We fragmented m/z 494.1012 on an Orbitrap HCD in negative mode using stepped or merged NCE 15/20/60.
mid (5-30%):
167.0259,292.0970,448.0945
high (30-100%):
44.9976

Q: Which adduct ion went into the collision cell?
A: [M+HCOO]-
Q: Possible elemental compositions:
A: C25H20ClNO5 (0.0 ppm), C26H24ClNS2 (-1.9 ppm), C14H21FN7O5PS (-3.7 ppm), C18H22F2NO8P (-4.7 ppm); 149 CHNOPSFCl formulas within 5 ppm
Q: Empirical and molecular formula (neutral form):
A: C25H20ClNO5
Q: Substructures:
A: lactam; ketone; alcohol; benzene ring; aryl chloride
Q: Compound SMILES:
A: CC(C(=O)c1ccc(Cl)cc1)C1(O)C(=O)N(Cc2ccc3c(c2)OCO3)c2ccccc21
